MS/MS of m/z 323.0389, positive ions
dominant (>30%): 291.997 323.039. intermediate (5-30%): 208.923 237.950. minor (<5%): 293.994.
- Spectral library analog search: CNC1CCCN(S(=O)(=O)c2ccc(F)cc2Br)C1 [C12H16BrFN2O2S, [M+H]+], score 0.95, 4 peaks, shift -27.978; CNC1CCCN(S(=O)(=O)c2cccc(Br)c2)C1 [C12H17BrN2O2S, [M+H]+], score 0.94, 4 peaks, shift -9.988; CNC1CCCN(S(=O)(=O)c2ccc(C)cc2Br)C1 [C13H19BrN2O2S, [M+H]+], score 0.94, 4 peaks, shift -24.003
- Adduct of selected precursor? [M+H]+
- Neutral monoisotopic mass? 322.0310
- Candidate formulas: C9H19ClO6S2 (+1.4 ppm), C12H16Cl2N2O2S (+2.1 ppm), C8H9ClF2N8S (-3.5 ppm), C8H11F4N2O5P (-7.9 ppm); 105 CHNOPSFCl formulas within 10 ppm
- Give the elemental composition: C12H16Cl2N2O2S
- Which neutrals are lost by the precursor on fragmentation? CH5N (methylamine) to 291.997
- Proposed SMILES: CNC1CCCN(S(=O)(=O)c2ccc(Cl)c(Cl)c2)C1
- Instrument: Bruker timsTOF Pro 2
- Collision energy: 20 eV
- Collision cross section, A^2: 171.3
